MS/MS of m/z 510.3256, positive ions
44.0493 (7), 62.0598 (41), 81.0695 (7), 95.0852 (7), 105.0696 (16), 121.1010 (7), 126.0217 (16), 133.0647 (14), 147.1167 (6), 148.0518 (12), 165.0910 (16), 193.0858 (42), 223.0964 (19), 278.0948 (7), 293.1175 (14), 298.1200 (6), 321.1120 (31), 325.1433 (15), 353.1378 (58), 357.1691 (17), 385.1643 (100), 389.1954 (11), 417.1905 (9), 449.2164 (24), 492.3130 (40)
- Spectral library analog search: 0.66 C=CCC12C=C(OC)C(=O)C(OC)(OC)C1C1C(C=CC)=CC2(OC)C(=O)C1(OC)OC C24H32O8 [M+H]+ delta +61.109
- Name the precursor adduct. [M+H-H2O]+
- Suggest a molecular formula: C28H49NO6S
- Which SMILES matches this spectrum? CCC1C(O)C2C3CCC(C(C)CCC(=O)NCCS(=O)(=O)O)C3(C)CCC2C2(C)CCC(O)CC12
- Identify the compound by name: Tauro-Obeticholic acid
- Instrument: Orbitrap ID-X
- Energy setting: stepped or merged NCE 15/20/60
